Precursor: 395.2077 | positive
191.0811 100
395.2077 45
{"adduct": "[M+H]+", "neutral_mass": "394.2005", "candidate_formulas": "C22H26N4O3 (-0.2 ppm), C21H34Cl2F2 (-0.4 ppm), C22H34O2S2 (+1.0 ppm), C19H30ClF3N2O (+1.4 ppm), C16H27N8O2P (+2.4 ppm); 37 CHNOPSFCl formulas within 5 ppm", "formula": "C22H26N4O3", "smiles": "Cc1ccc(N2CCCC(NC(=O)c3cccnc3N3CCOCC3)C2=O)cc1", "instrument": "Orbitrap ID-X", "collision_energy": "20% (normalized)"}
